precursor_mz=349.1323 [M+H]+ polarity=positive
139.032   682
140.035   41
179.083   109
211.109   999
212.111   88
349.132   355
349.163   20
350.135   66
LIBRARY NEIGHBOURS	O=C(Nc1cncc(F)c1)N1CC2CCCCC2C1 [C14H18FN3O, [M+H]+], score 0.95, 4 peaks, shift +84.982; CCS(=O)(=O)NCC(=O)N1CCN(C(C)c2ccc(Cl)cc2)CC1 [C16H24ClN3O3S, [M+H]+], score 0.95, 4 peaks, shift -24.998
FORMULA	C18H21ClN2O3
PRECURSOR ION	C18H22ClN2O3+
SMILES	COC(=O)c1ncoc1C1CCN(C(C)c2ccc(Cl)cc2)CC1
INSTRUMENT	Bruker timsTOF Pro 2
COLLISION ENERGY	20 eV
CCS	180.0
